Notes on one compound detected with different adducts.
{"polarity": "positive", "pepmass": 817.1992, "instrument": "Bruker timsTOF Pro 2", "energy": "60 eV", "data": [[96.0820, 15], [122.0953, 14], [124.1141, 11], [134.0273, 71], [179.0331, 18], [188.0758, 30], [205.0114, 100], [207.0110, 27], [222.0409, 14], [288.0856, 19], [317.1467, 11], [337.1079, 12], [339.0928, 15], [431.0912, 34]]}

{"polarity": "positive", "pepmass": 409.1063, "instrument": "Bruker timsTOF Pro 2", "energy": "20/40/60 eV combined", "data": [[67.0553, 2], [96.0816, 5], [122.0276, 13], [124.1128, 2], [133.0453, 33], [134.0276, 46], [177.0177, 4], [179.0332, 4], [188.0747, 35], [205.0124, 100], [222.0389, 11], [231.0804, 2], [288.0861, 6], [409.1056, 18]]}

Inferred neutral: 408.0960 from 817.1992 as [2M+H]+, 408.0990 from 409.1063 as [M+H]+
Question: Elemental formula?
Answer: C19H21FN2O3S2
Question: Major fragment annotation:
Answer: from the [2M+H]+ precursor, 288.0856 C16H15FNOS+; 134.0273 C4H8NO2S+; 122.0953 C8H12N+; 96.0820 C6H10N+
Question: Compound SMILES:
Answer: c1cccc(F)c1-c1ccc(C(=O)NC(CN2CCCS2(=O)=O)C2CC2)s1
